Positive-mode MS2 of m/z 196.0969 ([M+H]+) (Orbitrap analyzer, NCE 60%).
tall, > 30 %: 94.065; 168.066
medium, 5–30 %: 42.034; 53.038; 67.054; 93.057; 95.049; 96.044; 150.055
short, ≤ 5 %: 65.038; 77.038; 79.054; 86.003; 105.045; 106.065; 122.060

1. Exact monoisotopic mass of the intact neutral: 195.0895
2. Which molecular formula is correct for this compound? C10H13NO3
3. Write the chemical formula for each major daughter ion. 168.066 C8H10NO3+; 150.055 C8H8NO2+; 94.065 C6H8N+; 93.057 C6H7N+
4. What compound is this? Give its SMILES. O=C(O)c1c(C)cc(C)n(CC)c1=O
